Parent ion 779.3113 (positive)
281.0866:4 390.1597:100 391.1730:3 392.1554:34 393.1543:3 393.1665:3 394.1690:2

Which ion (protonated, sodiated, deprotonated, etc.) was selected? [2M+H]+
Q: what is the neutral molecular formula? C20H24ClN3O3
Elemental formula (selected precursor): C40H49Cl2N6O6+
Which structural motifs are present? carboxylic acid; amide; benzene ring; piperidine; pyrazole; aryl chloride
Proposed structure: Cc1ccc(-n2nc(C)c(CC(=O)N3CCCCC3C(=O)O)c2C)cc1Cl
MS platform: Bruker timsTOF Pro 2
Collision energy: 40 eV
CCS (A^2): 274.3
